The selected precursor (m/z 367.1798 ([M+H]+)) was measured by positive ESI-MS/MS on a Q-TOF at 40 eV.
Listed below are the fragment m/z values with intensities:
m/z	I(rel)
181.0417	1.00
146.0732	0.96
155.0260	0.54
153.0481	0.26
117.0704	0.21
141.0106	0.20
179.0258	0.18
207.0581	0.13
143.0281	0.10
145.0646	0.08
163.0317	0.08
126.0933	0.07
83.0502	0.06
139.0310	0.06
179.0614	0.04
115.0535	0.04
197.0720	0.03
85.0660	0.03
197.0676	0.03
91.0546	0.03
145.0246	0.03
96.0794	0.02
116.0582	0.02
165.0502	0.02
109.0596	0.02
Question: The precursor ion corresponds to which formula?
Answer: C19H28ClN2O3+
Question: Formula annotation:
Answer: C19H27ClN2O3
Question: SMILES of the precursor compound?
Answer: NC(=O)C1CCCC(NCc2cc(Cl)ccc2OCC2CCCO2)C1
